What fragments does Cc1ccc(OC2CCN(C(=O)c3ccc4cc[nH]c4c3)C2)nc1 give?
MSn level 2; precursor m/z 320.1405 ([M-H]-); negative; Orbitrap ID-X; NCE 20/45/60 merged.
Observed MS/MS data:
> (108.0448, 63) C6H6NO-
> (115.0422, 17) C8H5N-
> (116.0498, 12) C8H6N-
> (211.0867, 100) C13H11N2O-
> (320.1402, 92) C19H18N3O2-
